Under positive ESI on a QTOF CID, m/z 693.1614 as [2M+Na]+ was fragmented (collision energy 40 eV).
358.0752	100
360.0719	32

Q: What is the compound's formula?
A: C16H18ClN3OS
Q: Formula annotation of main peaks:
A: 358.0752 C16H18ClN3NaOS+
